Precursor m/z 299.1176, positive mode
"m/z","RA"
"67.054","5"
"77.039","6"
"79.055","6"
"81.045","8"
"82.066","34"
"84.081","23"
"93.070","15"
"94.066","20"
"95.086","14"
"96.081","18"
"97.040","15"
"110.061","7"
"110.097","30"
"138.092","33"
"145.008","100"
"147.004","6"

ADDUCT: [M+H]+
CANDIDATE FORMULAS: C12H15F5N2O (-0.4 ppm), C12H18N4O3S (+1.2 ppm), C18H19O2P (-6.5 ppm), C8H20ClN6O2P (+9.8 ppm); 37 CHNOPSFCl formulas within 10 ppm
FORMULA: C12H18N4O3S
SMILES: Cn1cc(S(=O)(=O)NC2CCC(=O)NC23CCC3)cn1
INSTRUMENT: Bruker timsTOF Pro 2
COLLISION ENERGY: 40 eV
CCS: 166.6
